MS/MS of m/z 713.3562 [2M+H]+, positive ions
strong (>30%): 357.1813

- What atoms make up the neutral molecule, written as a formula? C20H24N2O4
- Exercise: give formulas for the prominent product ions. 357.1813 C20H25N2O4+
- MS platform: Bruker timsTOF Pro 2
- Energy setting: 20 eV
- Collision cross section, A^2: 266.9
